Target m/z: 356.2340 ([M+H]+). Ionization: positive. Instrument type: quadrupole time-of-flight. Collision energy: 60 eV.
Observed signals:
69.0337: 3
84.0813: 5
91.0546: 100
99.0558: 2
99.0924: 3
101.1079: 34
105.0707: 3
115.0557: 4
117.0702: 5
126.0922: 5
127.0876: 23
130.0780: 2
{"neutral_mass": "355.2260", "precursor_ion": "C21H30N3O2+", "fragments": "127.0876 C6H11N2O+; 126.0922 C7H12NO+; 117.0702 C9H9+; 115.0557 C9H7+; 101.1079 C5H13N2+; 99.0924 C5H11N2+; 91.0546 C7H7+; 84.0813 C5H10N+", "diagnostic_ions": "91.0546 = benzyl/tropylium", "formula": "C21H29N3O2", "rdbe": "9", "groups": "amide; urea; benzene ring", "smiles": "O=C(NC(Cc1ccccc1)C1CC1)N1CCCN(C(=O)C2CC2)CC1"}
